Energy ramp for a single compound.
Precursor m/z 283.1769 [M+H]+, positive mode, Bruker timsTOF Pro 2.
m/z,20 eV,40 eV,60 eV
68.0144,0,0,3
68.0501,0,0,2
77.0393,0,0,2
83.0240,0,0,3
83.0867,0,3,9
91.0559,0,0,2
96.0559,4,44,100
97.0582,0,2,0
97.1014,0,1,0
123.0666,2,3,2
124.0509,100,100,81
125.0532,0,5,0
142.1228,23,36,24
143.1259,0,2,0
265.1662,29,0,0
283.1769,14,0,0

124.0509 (C5H6N3O+) is most intense at low collision energy but is overtaken by 96.0559 (C4H6N3+) at high collision energy.
- Which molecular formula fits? C13H22N4O3
- Please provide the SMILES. Cc1n[nH]c(CC(=O)NCC(CC(=O)O)CC(C)C)n1
